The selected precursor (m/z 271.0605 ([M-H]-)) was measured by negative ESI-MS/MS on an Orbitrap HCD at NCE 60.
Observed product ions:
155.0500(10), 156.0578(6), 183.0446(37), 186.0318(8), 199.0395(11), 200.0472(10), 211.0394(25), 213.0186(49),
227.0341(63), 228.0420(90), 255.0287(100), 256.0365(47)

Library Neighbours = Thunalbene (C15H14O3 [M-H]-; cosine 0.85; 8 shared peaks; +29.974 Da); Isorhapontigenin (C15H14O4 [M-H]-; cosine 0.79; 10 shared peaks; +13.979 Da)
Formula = C15H12O5
Fragments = 256.0365 C14H8O5-, 255.0287 C14H7O5-, 228.0420 C13H8O4-, 227.0341 C13H7O4-, 213.0186 C12H5O4-
Neutral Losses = CH3 (a methyl radical) to 256.0365
Rdbe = 10
Class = Phenylpropanoids and polyketides / Coumarins and derivatives
Np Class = Shikimates and Phenylpropanoids; Coumarins
Smiles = COc1cc(O)c2c(=O)oc3cc(O)cc(C)c3c2c1
Name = Alternariol monomethyl ether
Main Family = Pleosporaceae
